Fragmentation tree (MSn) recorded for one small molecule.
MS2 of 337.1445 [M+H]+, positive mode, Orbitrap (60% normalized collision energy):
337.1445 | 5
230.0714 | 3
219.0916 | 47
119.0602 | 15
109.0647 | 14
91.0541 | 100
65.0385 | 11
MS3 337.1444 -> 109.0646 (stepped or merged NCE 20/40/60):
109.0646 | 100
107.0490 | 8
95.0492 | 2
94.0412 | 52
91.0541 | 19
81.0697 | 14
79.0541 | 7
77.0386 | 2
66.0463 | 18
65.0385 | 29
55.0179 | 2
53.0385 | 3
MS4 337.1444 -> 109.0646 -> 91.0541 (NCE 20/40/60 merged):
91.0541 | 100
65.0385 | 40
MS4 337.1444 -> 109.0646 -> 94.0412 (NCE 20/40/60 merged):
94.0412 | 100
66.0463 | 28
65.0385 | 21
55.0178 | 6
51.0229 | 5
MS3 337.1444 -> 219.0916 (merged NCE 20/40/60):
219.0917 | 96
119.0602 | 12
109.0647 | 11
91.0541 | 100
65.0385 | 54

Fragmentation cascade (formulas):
C22H17N4+ -(C7H6N2)-> C15H11N2+
Formula	C22H16N4
Smiles	Cc1ccc(-c2nnc(-n3cnc4ccccc43)c3ccccc23)cc1
